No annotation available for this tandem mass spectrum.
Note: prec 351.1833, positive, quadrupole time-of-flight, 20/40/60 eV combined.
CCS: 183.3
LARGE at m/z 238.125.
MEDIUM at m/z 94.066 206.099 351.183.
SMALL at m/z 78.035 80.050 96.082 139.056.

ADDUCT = [M+H]+
FORMULA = C17H23FN4O3
SMILES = CCn1c(C2CC(OC)CN2CCOc2ccc(F)cc2)n[nH]c1=O
